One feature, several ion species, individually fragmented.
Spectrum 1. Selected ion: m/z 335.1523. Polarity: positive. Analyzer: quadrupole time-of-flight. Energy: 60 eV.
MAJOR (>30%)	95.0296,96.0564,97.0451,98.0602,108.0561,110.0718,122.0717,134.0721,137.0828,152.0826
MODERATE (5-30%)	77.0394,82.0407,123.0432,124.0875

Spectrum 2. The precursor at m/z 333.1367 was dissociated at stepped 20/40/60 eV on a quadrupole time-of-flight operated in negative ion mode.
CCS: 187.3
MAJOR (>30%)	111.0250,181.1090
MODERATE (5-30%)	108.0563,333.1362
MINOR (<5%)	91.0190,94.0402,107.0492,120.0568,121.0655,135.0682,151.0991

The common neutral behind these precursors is 334.1450 from 335.1523 as [M+H]+, 334.1440 from 333.1367 as [M-H]-.
1. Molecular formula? C16H19FN4O3
2. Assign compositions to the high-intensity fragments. from the [M+H]+ precursor, 122.0717 C6H8N3+; 110.0718 C5H8N3+; 108.0561 C5H6N3+; 98.0602 C5H8NO+; 95.0296 C6H4F+
3. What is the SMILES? CN(CC1OCCC1c1ncn[nH]1)C(=O)COc1ccccc1F
